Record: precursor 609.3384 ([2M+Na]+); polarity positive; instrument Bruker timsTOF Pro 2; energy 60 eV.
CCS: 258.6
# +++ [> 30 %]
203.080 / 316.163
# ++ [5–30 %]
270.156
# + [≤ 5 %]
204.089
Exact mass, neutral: 293.1739
Deduce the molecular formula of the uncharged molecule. C15H23N3O3
Top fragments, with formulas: 316.163 C15H23N3NaO3+
Which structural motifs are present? carboxylic acid, amide, pyrazole
Structure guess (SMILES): CC(C)CC(NC(=O)c1ccn(C2CCCC2)n1)C(=O)O
Substance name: 2-[(1-cyclopentyl-1H-pyrazol-3-yl)formamido]-4-methylpentanoic acid
